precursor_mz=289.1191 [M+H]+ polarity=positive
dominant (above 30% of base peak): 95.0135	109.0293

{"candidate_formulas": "C10H19F3N2O2S (-0.4 ppm), C15H22ClFS (+1.2 ppm), C15H16N2O4 (+2.8 ppm); 38 CHNOPSFCl formulas within 10 ppm", "formula": "C15H16N2O4", "groups": "amide, piperazine, furan", "name": "1-(furan-3-carbonyl)-4-(5-methylfuran-2-carbonyl)piperazine", "smiles": "Cc1ccc(C(=O)N2CCN(C(=O)c3ccoc3)CC2)o1", "instrument": "Bruker timsTOF Pro 2", "collision_energy": "40 eV"}
